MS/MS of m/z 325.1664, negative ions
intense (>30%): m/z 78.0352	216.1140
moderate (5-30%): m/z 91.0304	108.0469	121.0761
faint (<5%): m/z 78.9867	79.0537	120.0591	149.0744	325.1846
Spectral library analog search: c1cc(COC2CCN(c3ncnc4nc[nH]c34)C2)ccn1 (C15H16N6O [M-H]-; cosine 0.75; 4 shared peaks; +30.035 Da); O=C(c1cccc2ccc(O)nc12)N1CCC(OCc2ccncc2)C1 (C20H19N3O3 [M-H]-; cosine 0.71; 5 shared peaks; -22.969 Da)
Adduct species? [M-H]-
Possible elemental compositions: C18H30OS2 (-0.4 ppm), C18H22N4O2 (-1.8 ppm), C11H27FN6S2 (+4.3 ppm), C13H25F3N4S (-4.7 ppm), C15H25F3O4 (+9.8 ppm); 32 CHNOPSFCl formulas within 10 ppm
What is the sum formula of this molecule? C18H22N4O2
Annotate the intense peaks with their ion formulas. 216.1140 C12H14N3O-, 121.0761 C7H9N2-, 108.0469 C6H6NO-, 91.0304 C5H3N2-, 78.0352 C5H4N-
Identify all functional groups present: amide; pyridine; pyrrolidine; pyrazole
Annotation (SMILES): c1cc(COC2CCN(C(=O)c3[nH]nc4c3CCCC4)C2)ccn1
Q: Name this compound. 3-{3-[(pyridin-4-yl)methoxy]pyrrolidine-1-carbonyl}-4,5,6,7-tetrahydro-2H-indazole
Instrument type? Bruker timsTOF Pro 2
Collision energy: 40 eV
CCS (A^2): 182.1
